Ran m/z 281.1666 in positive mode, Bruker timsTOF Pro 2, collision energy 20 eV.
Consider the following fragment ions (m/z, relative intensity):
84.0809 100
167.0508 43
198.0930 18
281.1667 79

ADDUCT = [M+H]+
FRAGMENTS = 198.0930 C10H13FNO2+, 167.0508 C9H8FO2+, 84.0809 C5H10N+
DIAGNOSTIC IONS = 84.0809 = tetrahydropyridinium (piperidine type)
FORMULA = C15H21FN2O2
SMILES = COCc1cc(C(=O)N(C)C2CCNCC2)ccc1F
NAME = 4-fluoro-3-(methoxymethyl)-N-methyl-N-(piperidin-4-yl)benzamide
